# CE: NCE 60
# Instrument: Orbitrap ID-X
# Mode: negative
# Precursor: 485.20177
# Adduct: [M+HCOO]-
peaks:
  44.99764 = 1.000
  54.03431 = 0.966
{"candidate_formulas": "C21H27F3N4O3 (+0.1 ppm), C19H32N6O2S2 (+1.7 ppm), C24H35ClFO2P (-2.6 ppm), C18H34ClF5N2S (-3.6 ppm), C15H32N6O7S (-4.0 ppm); 73 CHNOPSFCl formulas within 5 ppm", "formula": "C21H27F3N4O3", "smiles": "COc1ccc(OC)c(-c2cc(C(=O)NCC3CCN(CC(F)(F)F)CC3)n(C)n2)c1"}
